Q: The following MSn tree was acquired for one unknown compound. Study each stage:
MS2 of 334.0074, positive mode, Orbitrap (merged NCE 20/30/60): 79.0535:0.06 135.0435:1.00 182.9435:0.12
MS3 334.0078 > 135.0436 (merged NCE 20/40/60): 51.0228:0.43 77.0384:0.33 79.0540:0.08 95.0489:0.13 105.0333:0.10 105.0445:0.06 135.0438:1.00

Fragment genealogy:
C15H13BrNO3+ -(C7H6BrNO)-> C8H7O2+
adduct	[M+H]+
formula	C15H12BrNO3
smiles	O=C(NCc1ccc2c(c1)OCO2)c1cccc(Br)c1
name	N-(1,3-benzodioxol-5-ylmethyl)-3-bromobenzamide
